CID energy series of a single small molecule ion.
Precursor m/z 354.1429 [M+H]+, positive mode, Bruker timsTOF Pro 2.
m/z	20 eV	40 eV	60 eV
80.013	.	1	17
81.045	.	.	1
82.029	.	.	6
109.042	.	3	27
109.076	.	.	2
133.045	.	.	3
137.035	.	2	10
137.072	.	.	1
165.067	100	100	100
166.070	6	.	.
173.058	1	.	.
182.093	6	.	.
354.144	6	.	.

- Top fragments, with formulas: 165.067 C8H9N2O2+; 80.013 C4H2NO+
- MolecularFormula: C17H18F3N3O2
- Resolved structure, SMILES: Cc1c(C(=O)NC(C)(c2ccccc2)C(F)(F)F)nn2c1OCCC2
